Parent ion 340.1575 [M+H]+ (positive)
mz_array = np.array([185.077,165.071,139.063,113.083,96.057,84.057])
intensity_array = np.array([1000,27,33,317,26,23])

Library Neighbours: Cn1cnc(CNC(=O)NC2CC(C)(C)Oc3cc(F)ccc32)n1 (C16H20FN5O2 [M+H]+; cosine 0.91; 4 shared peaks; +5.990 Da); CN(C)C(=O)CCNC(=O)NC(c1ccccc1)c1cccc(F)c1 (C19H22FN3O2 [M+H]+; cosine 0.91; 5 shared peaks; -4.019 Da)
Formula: C18H18FN5O
Rdbe: 12
Groups: urea; benzene ring; aryl fluoride
Smiles: Cn1ncnc1CNC(=O)NC(c1ccccc1)c1cccc(F)c1
Instrument: Bruker timsTOF Pro 2
Collision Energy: 20 eV
Ccs: 184.2
